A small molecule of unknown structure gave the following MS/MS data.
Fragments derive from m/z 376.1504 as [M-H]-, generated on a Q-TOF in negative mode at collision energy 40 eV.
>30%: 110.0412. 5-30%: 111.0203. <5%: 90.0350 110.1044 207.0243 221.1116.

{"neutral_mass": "377.1573", "formula": "C19H24FN3O2S", "rdbe": "9", "groups": "amide, tertiary amine, benzene ring, thiophene, aryl fluoride", "smiles": "CC(C)(C)N(CC(=O)NCc1cccs1)CC(=O)Nc1ccc(F)cc1"}
